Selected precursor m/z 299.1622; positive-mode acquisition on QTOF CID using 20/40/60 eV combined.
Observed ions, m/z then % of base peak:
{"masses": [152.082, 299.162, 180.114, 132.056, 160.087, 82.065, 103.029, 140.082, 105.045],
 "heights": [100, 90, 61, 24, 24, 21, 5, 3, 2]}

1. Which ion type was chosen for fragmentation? [M+H]+
2. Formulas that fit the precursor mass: C15H18N6O (+2.4 ppm), C14H28ClFOS (+5.3 ppm), C20H20F2 (+5.4 ppm), C12H24F2N2O2S (+7.6 ppm), C12H22N6OS (-8.9 ppm); 30 CHNOPSFCl formulas within 10 ppm
3. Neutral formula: C15H18N6O
4. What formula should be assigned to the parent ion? C15H19N6O+
5. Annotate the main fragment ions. 180.114 C9H14N3O+, 152.082 C7H10N3O+, 132.056 C7H6N3+
6. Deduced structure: N#Cc1ccc(NCCCn2nc3n(c2=O)CCCC3)nc1
7. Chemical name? 6-[(3-{3-oxo-2H,3H,5H,6H,7H,8H-[1,2,4]triazolo[4,3-a]pyridin-2-yl}propyl)amino]pyridine-3-carbonitrile
